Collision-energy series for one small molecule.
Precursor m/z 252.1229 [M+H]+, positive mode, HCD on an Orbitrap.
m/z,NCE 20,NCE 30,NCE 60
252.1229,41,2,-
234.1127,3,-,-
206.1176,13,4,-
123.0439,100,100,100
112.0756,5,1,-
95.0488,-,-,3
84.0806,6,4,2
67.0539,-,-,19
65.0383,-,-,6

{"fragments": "206.1176 C12H16NO2+, 123.0439 C7H7O2+, 67.0539 C5H7+", "formula": "C13H17NO4", "smiles": "Cc1cc(C)c(C(=O)N2CCC(C)(C(=O)O)C2)o1"}
